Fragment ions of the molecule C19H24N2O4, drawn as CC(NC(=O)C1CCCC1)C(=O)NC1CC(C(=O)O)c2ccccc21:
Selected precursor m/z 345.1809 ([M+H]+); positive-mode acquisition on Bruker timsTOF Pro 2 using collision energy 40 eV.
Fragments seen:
mzs = { 69.0703, 91.0548, 97.0652, 105.0706, 115.0546, 117.0704, 133.0653, 140.1075, 143.0496, 161.0602, 168.1025 };
intensities = { 0.04, 0.02, 0.10, 0.05, 0.62, 0.20, 1.00, 0.15, 0.03, 0.35, 0.08 };
annotation = ["C5H9+", "C7H7+", "C6H9O+", "C8H9+", "C9H7+", "C9H9+", "C9H9O+", "C8H14NO+", "C10H7O+", "C10H9O2+", "C9H14NO2+"]
Collision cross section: 184.3
